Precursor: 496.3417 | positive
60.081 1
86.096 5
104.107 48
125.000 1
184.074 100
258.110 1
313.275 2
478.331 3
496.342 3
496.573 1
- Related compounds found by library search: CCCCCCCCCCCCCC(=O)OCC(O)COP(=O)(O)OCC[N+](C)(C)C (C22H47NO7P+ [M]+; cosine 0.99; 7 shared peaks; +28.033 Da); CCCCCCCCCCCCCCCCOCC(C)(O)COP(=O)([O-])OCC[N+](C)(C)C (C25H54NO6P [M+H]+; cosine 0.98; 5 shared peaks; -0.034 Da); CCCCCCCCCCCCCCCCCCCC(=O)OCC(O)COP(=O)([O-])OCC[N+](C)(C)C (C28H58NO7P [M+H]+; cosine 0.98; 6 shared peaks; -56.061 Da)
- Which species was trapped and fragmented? [M]+
- What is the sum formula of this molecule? C24H51NO7P+
- Hallmark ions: 184.074 = phosphocholine head group; 104.107 = choline
- Compound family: Lipids and lipid-like molecules > Glycerophospholipids > Glycerophosphocholines
- Any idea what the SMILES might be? CCCCCCCCCCCCCCCC(=O)OCC(O)COP(=O)(O)OCC[N+](C)(C)C
- Instrument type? Orbitrap ID-X
- Energy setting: NCE 30
